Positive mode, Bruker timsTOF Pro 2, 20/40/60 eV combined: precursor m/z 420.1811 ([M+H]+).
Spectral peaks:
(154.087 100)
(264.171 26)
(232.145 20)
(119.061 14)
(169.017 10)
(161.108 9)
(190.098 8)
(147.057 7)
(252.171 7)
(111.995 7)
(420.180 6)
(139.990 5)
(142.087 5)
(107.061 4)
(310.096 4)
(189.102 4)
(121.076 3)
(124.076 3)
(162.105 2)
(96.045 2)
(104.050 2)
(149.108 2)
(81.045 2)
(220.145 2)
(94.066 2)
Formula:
C20H26ClN5O3
Substructures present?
amide; lactam; methoxy; pyridine; pyrazole; aryl chloride
Please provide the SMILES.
COCCN1C(=O)CC(CNC(=O)c2cc(Cl)ccn2)C1c1cnn(C(C)C)c1
